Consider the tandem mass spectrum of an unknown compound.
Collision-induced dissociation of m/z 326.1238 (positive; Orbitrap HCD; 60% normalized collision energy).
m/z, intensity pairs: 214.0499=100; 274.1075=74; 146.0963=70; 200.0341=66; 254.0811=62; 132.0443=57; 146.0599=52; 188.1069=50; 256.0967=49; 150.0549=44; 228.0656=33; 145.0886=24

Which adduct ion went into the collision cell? [M+H]+. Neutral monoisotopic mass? 325.1175. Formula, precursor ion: C16H16N5O3+. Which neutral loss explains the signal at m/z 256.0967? CH2N4. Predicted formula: C16H15N5O3. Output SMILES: CC1n2c(=O)c(C(=O)c3nn[nH]n3)c(O)c3cccc(c32)C1(C)C.
